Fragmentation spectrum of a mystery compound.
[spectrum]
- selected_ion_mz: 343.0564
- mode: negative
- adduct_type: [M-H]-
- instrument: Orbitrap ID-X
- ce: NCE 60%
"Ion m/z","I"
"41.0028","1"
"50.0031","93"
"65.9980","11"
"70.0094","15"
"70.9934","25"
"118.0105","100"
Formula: C14H14F2N2O4S
Smiles: O=S(=O)(NCc1cc(C(F)F)on1)c1ccc2c(c1)CCCO2
